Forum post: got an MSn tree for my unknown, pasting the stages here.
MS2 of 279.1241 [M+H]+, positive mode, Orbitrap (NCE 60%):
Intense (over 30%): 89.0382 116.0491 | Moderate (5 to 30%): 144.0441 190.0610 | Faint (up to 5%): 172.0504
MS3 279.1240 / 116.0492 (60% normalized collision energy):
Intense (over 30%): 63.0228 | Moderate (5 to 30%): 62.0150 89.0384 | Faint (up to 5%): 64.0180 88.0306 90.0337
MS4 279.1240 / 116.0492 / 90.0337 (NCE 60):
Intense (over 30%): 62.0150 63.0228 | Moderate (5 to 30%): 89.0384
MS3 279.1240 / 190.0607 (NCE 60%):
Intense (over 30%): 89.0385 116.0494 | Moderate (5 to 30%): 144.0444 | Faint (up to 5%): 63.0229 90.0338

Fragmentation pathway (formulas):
C16H15N4O+, minus C8H9N3O gives C8H6N+, minus C2H2 gives C6H4N+
formula	C16H14N4O
smiles	O=C(NCc1ccccc1)c1cc(-c2ccncc2)n[nH]1
